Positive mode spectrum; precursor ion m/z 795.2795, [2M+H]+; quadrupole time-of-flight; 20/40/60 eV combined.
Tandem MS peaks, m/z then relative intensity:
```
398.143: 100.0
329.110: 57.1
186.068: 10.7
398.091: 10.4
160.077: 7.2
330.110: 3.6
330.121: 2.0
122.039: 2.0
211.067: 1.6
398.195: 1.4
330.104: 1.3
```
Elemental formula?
C20H17F2N5O2
Canonical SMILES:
O=C(NC1CCN(c2c(F)cccc2F)C1=O)c1ccccc1Cn1cncn1
